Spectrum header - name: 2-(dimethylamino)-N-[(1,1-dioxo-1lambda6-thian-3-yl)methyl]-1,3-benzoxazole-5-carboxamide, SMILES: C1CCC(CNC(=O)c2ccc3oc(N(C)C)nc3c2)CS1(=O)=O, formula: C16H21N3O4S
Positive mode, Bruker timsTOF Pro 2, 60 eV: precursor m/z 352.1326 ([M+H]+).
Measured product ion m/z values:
132.045 (I=92)[C8H6NO+] 133.077 (I=799)[C8H9N2+] 146.049 (I=61)[C8H6N2O+] 147.056 (I=126)[C8H7N2O+] 161.072 (I=999)[C9H9N2O+] 162.080 (I=707)[C9H10N2O+] 175.051 (I=210)[C9H7N2O2+] 189.067 (I=143)[C10H9N2O2+]
